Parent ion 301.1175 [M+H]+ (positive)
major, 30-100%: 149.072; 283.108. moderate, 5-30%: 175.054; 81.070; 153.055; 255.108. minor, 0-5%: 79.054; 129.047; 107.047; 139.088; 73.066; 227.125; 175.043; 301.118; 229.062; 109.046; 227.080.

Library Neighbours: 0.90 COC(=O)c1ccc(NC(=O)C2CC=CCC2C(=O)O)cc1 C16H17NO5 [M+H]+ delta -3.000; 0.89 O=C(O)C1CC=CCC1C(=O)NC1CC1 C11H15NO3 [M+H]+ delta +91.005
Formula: C16H16N2O4
Fragments: 283.108 C16H15N2O3+, 153.055 C8H9O3+, 149.072 C8H9N2O+, 129.047 C8H5N2+, 81.070 C6H9+, 79.054 C6H7+
Neutral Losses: H2O (water) to 283.108
Smiles: COc1ccc(C#N)cc1NC(=O)C1CC=CCC1C(=O)O
Instrument: Bruker timsTOF Pro 2
Collision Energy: 20 eV
Ccs: 170.3
